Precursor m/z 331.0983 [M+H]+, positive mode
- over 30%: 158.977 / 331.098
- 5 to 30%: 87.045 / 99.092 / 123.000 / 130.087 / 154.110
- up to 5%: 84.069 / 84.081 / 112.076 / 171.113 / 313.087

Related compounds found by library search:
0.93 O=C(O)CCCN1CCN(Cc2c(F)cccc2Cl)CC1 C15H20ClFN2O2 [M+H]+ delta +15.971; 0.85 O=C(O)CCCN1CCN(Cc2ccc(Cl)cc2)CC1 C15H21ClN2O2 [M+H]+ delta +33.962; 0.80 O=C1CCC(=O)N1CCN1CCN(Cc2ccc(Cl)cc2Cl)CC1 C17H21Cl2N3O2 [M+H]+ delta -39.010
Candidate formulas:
C10H17ClF2N4O4 (+1.2 ppm), C15H20Cl2N2O2 (+2.5 ppm), C12H24FO3PS2 (+6.6 ppm), C15H19FO5S (-8.2 ppm), C11H20FO8P (+9.2 ppm); 82 CHNOPSFCl formulas within 10 ppm
Proposed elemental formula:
C15H20Cl2N2O2
Q: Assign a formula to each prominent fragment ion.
313.087 C15H19Cl2N2O+; 158.977 C7H5Cl2+; 154.110 C8H14N2O+; 130.087 C6H12NO2+; 123.000 C7H4Cl+; 99.092 C5H11N2+; 87.045 C4H7O2+; 84.081 C5H10N+
Does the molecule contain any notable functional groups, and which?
carboxylic acid, tertiary amine, benzene ring, piperazine, aryl chloride
What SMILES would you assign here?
O=C(O)CCCN1CCN(Cc2cccc(Cl)c2Cl)CC1
Which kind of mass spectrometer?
Bruker timsTOF Pro 2
Energy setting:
stepped 20/40/60 eV
Collision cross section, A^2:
177.7
